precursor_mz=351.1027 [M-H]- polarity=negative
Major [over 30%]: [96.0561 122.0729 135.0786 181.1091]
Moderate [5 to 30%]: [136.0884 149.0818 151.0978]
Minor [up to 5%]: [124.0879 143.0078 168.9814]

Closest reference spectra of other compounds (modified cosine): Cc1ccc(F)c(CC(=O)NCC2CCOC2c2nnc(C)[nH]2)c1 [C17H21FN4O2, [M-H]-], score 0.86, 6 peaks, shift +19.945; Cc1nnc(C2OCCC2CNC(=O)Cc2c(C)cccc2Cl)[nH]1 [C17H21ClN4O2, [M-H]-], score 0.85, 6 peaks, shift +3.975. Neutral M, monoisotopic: 352.1102. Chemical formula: C16H18ClFN4O2. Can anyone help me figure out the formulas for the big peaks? 181.1091 C8H13N4O-; 122.0729 C6H8N3-; 96.0561 C4H6N3-. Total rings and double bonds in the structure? 9. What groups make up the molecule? amide; benzene ring; aryl fluoride; aryl chloride. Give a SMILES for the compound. n1nc(C)[nH]c1C1OCCC1CNC(=O)Cc1ccc(F)cc1Cl. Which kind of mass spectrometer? Bruker timsTOF Pro 2. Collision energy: 60 eV. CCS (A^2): 189.7.
